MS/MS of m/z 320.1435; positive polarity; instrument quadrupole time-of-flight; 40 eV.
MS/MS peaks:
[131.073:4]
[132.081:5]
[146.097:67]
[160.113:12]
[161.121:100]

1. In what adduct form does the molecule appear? [M+H]+
2. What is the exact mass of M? 319.1354
3. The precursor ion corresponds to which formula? C16H22N3O2S+
4. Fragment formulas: 161.121 C11H15N+, 160.113 C11H14N+, 146.097 C10H12N+, 132.081 C9H10N+, 131.073 C9H9N+
5. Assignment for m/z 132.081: C9H10N+
6. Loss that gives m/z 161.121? C5H7N2O2S
7. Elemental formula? C16H21N3O2S
8. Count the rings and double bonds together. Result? 8
9. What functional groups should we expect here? aniline nitrogen, sulfonamide, benzene ring, imidazole
10. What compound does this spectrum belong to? 1-[(1,2-dimethyl-1H-imidazol-4-yl)sulfonyl]-8-ethyl-1,2,3,4-tetrahydroquinoline
11. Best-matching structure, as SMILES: CCc1cccc2c1N(S(=O)(=O)c1cn(C)c(C)n1)CCC2
